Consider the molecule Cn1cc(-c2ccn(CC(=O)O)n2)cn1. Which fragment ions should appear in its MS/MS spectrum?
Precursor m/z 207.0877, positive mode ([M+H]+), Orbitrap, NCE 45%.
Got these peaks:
x <- c(161.082, 134.071, 133.064, 132.056, 120.056, 107.060, 93.045, 42.034)
intensity <- c(92.7, 26.0, 21.2, 30.7, 29.3, 11.2, 100.0, 13.3)
ann <- c("C8H9N4+", NA, NA, "C7H6N3+", NA, NA, "C5H5N2+", NA)
